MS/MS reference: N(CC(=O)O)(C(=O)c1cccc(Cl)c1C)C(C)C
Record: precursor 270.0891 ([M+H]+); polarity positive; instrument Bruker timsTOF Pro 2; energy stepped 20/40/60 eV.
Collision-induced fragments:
153.0110, int 100 [C8H6ClO+]; 125.0159, int 64 [C7H6Cl+]; 99.0001, int 8; 90.0463, int 4 [C7H6+]; 89.0389, int 13 [C7H5+]
